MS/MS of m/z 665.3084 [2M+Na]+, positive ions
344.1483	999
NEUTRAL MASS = 321.1590
FORMULA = C18H19N5O
FRAGMENTS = 344.1483 C18H19N5NaO+
INSTRUMENT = Bruker timsTOF Pro 2
COLLISION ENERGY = stepped 20/40/60 eV
CCS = 274.6
